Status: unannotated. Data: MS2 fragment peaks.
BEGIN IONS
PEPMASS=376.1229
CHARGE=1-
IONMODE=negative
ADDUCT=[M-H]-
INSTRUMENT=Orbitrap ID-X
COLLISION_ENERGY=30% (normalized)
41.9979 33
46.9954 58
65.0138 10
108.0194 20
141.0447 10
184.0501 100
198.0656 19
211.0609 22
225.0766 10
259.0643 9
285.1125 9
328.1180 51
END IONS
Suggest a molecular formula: C20H19N5OS
Which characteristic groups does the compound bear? thioether, benzene ring, pyrazole
Please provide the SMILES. CSc1nn(Cc2ccccc2)c(N)c1-c1nc(-c2cccc(C)c2)no1
